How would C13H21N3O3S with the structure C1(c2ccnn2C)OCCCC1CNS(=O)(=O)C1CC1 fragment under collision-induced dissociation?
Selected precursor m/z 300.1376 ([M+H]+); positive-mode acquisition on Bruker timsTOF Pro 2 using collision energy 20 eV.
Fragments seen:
(167.1187,1000) / (300.1383,584) / (179.1188,157) / (134.0276,149)
Ion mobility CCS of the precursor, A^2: 163.8
